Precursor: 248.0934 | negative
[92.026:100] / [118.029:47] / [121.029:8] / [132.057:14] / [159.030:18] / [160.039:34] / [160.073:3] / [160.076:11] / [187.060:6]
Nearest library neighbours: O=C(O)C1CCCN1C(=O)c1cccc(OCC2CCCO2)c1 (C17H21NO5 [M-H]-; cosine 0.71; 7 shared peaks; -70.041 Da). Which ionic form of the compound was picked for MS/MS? [M-H]-. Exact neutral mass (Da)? 249.1001. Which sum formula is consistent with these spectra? C13H15NO4. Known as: 1-(4-methoxybenzoyl)pyrrolidine-2-carboxylic acid. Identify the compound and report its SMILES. C1CCC(C(=O)O)N1C(=O)c1ccc(OC)cc1. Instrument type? Bruker timsTOF Pro 2. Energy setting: 60 eV. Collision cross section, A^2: 162.1.
